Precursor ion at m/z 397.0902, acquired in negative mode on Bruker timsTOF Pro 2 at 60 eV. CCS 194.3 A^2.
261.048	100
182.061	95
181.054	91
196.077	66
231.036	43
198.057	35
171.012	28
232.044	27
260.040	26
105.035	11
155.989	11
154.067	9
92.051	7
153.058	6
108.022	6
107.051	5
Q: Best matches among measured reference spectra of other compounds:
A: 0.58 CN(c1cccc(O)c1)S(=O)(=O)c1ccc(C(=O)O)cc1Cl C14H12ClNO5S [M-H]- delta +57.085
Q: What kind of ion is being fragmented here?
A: [M-H]-
Q: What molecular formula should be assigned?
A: C17H22N2O5S2
Q: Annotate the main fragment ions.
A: 260.040 C13H10NO3S-; 232.044 C12H10NO2S-; 171.012 C7H7O3S-; 155.989 C6H4O3S-; 107.051 C7H7O-; 105.035 C7H5O-; 92.051 C6H6N-
Q: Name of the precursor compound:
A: N,N-diethyl-4-(4-methoxybenzenesulfonamido)benzene-1-sulfonamide
Q: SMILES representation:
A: COc1ccc(S(=O)(=O)Nc2ccc(S(=O)(=O)N(CC)CC)cc2)cc1
